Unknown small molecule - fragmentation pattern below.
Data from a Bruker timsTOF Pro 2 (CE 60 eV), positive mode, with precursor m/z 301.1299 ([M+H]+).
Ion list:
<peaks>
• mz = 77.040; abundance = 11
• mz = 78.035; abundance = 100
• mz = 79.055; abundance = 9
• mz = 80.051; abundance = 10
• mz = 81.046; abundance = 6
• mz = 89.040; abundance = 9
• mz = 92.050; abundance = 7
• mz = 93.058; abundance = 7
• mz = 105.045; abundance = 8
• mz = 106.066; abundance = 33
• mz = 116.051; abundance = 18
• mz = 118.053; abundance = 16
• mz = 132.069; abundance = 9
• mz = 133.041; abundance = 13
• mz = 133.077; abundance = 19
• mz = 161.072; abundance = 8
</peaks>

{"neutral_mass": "300.1222", "formula": "C15H16N4O3", "rdbe": "10", "smiles": "c1(C(=O)N2CCCCC2c2[nH]ncc2C(=O)O)ccccn1"}
